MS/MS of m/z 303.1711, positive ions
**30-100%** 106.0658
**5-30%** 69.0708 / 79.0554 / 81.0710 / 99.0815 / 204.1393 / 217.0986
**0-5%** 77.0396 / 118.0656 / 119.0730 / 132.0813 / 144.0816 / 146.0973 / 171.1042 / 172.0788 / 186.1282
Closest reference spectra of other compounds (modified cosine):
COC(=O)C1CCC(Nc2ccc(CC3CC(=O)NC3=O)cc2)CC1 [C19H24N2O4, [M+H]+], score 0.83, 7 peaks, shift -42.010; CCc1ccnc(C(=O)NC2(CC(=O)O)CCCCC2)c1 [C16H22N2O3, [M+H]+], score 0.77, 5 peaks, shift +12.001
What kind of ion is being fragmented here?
[M+H]+
Mass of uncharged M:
302.1630
Which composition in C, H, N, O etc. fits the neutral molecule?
C17H22N2O3
Peak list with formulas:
217.0986 C12H13N2O2+, 204.1393 C13H18NO+, 144.0816 C10H10N+, 106.0658 C7H8N+, 99.0815 C6H11O+, 81.0710 C6H9+, 79.0554 C6H7+, 69.0708 C5H9+
2D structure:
CC1COCCC1Nc1ccc(CC2CC(=O)NC2=O)cc1
Which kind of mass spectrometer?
Bruker timsTOF Pro 2
CE:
40 eV
Collision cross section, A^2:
175.9
